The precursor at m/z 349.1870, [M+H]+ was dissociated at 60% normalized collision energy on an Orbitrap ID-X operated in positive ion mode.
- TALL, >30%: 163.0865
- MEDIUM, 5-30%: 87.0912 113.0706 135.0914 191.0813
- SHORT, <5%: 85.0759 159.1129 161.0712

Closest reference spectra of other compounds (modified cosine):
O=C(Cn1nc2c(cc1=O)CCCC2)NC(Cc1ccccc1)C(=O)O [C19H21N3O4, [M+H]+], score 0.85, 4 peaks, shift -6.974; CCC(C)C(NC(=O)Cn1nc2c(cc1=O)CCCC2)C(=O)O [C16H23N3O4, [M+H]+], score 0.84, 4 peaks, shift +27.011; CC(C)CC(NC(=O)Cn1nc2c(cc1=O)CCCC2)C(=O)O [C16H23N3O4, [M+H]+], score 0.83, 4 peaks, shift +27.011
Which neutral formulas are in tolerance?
C17H24N4O4 (-0.1 ppm), C12H25ClN8O2 (+2.4 ppm), C10H21F5N8 (-3.5 ppm), C15H29N2O5P (-4.8 ppm); 23 CHNOPSFCl formulas within 5 ppm
Suggest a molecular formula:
C17H24N4O4
Write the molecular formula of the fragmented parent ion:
C17H25N4O4+
Main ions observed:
191.0813 C10H11N2O2+, 163.0865 C9H11N2O+, 161.0712 C9H9N2O+, 159.1129 C7H15N2O2+, 135.0914 C8H11N2+, 113.0706 C5H9N2O+, 87.0912 C4H11N2+
Detected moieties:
amide, carbamate, piperazine
Top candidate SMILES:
CCOC(=O)N1CCN(C(=O)C2CCc3nn(C)c(=O)cc3C2)CC1
